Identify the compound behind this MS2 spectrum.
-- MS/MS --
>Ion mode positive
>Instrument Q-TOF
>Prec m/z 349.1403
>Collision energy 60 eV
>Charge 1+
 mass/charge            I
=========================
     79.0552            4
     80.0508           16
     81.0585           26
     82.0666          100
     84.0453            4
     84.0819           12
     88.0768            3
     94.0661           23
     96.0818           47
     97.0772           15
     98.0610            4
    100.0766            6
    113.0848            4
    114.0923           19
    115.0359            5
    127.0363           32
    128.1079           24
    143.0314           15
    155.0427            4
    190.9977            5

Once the [M+H]+ adduct is accounted for, M = 349.1403 - 1.0073 = 348.1330 Da.
formula_candidates=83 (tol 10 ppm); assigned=C15H22F2N2O3S; error=+3.2 ppm; rdbe=5
Which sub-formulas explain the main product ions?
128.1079 C7H14NO+, loss of C8H9F2NO2S
127.0363 C7H5F2+, loss of C8H18N2O3S
96.0818 C6H10N+, loss of C9H13F2NO3S
82.0666 C5H8N+, loss of C10H15F2NO3S
81.0585 C5H7N+, loss of C10H16F2NO3S
Cleaved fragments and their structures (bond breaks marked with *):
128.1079 *CC1CC(OC)CN1C
127.0363 *c1cc(C)c(F)cc1F
96.0818 *CC1CC(*)CN1C
82.0666 *C1CC(*)N(C)C1
The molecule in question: 2,4-difluoro-N-{[(2S,4S)-4-methoxy-1-methylpyrrolidin-2-yl]methyl}-N,5-dimethylbenzene-1-sulfonamide (C15H22F2N2O3S), SMILES COC1CC(CN(C)S(=O)(=O)c2cc(C)c(F)cc2F)N(C)C1.
